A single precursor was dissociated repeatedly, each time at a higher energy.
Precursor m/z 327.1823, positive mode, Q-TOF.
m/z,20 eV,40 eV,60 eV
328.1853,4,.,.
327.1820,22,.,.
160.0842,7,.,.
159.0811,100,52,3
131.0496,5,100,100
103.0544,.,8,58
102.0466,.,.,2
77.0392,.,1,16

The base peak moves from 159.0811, C11H11O+, at the lowest energy to 131.0496, C9H7O+, at the highest.
Ion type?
[M+H]+
Fragment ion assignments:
159.0811 C11H11O+, 131.0496 C9H7O+, 103.0544 C8H7+, 77.0392 C6H5+
Based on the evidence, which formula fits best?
C18H22N4O2
Predicted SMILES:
Cn1ncnc1C1COCCN1C(=O)c1ccc(C2CCC2)cc1
